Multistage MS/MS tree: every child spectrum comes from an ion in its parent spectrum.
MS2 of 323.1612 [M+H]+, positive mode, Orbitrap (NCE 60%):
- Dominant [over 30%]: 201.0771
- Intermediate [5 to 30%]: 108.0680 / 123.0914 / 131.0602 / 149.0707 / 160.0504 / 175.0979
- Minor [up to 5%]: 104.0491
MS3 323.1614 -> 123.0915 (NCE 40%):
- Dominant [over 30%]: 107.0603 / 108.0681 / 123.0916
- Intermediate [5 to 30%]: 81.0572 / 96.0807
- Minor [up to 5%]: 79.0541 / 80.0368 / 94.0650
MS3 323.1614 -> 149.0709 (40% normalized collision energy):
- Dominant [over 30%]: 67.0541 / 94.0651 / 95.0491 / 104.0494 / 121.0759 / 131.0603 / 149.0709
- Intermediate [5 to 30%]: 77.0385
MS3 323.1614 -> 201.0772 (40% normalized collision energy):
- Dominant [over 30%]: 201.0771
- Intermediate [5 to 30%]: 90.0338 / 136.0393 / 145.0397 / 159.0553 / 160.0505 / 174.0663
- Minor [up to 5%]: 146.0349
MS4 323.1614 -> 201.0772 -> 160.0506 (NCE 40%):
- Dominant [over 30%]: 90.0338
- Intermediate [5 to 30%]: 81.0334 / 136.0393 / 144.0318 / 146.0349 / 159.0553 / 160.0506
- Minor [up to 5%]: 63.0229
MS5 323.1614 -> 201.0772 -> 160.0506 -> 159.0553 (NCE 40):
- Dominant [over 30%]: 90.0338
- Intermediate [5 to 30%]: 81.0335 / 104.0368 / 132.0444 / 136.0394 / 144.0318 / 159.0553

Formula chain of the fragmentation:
C17H19N6O+ -(C10H8N4O)-> C7H11N2+
C17H19N6O+ -(C9H10N4)-> C8H9N2O+
C17H19N6O+ -(C7H10N2)-> C10H9N4O+ -(C2H3N)-> C8H6N3O+
{"formula": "C17H18N6O", "smiles": "CC(C)c1ncncc1C(=O)Nc1cccc(-c2nncn2C)c1"}
